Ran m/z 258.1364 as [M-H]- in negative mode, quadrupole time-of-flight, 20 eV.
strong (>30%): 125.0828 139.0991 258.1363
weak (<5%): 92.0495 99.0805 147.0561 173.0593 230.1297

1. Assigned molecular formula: C13H17N5O
2. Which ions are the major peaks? 139.0991 C6H11N4-, 125.0828 C5H9N4-
3. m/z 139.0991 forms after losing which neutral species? C7H5NO
4. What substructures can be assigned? amide; benzene ring
5. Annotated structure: CC(C)(C)c1nnnn1CC(=O)Nc1ccccc1
